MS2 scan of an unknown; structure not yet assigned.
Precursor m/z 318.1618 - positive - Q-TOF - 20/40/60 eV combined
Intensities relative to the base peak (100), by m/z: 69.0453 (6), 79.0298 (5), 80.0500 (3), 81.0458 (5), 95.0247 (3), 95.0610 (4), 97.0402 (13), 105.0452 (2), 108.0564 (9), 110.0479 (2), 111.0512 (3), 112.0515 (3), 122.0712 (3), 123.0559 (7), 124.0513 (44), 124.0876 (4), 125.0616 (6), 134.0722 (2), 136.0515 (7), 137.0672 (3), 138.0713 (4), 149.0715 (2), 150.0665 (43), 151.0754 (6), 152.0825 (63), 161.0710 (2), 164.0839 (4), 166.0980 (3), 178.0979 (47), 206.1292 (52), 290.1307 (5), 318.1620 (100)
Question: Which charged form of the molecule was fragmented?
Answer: [M+H]+
Question: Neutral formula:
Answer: C17H20FN3O2
Question: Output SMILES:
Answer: CCOc1nccnc1N1CCC(Oc2ccc(F)cc2)CC1
Question: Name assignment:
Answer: 2-ethoxy-3-[4-(4-fluorophenoxy)piperidin-1-yl]pyrazine
